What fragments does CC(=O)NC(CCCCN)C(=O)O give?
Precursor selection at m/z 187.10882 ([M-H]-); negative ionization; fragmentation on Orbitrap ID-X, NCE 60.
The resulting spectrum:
large, > 30 %: 41.99800, 58.02925, 145.09743
medium, 5–30 %: 97.07641
